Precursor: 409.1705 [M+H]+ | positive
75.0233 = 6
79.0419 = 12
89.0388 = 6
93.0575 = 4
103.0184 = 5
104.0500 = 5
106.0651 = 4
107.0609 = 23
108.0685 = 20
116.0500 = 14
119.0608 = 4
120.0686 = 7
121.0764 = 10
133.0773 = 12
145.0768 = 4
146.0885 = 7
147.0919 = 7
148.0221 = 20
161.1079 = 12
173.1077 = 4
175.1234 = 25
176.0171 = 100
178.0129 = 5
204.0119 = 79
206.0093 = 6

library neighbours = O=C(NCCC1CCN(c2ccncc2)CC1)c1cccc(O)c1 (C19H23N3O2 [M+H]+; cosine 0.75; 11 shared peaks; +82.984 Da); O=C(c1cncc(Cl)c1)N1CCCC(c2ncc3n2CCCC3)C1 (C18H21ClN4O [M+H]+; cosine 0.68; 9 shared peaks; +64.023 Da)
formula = C22H24N4O2S
fragments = 204.0119 C10H6NO2S+, 176.0171 C9H6NOS+, 175.1234 C11H15N2+, 148.0221 C8H6NS+, 107.0609 C6H7N2+
smiles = CN(CC1CCN(c2ccncc2)CC1)C(=O)c1cccc(Oc2nccs2)c1
instrument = Bruker timsTOF Pro 2
collision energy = 60 eV
ccs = 188.8
